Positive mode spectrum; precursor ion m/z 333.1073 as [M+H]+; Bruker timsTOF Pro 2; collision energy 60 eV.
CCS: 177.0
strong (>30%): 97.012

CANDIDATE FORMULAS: C17H17FN2O2S (+1.6 ppm), C11H19F3N2O4S (-5.2 ppm), C8H16F3N6O3P (+8.0 ppm); 78 CHNOPSFCl formulas within 10 ppm
FORMULA: C17H17FN2O2S
GROUPS: amide; benzene ring; thiophene; aryl fluoride
NAME: 2-(cyclopropylformamido)-N-(4-fluorophenyl)-N-[(thiophen-2-yl)methyl]acetamide
SMILES: O=C(NCC(=O)N(Cc1cccs1)c1ccc(F)cc1)C1CC1
